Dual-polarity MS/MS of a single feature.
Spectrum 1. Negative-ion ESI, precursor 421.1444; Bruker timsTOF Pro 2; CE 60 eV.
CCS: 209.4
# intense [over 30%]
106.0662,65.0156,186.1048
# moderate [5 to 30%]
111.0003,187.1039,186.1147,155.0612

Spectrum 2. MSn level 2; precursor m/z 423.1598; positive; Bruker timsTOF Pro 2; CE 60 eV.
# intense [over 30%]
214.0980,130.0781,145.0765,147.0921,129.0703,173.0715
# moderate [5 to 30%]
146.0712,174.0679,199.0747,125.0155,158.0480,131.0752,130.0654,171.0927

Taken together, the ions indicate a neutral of 422.1517 from 421.1444 as [M-H]-, 422.1525 from 423.1598 as [M+H]+.
Formula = C23H23ClN4O2
Fragments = from the [M-H]- precursor, 155.0612 C10H7N2-; 111.0003 C6H4Cl-; 106.0662 C7H8N-
Smiles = Cc1cc(NC(=O)C(=O)NC(c2ccc(Cl)cc2)C2CC2)n(-c2ccc(C)cc2)n1
